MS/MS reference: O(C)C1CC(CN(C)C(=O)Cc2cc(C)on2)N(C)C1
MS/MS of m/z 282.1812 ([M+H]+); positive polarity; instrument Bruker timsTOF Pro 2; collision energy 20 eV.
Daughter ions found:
> (96.081, 7)
> (128.107, 55)
> (159.150, 36)
> (250.155, 4)
> (282.181, 100)
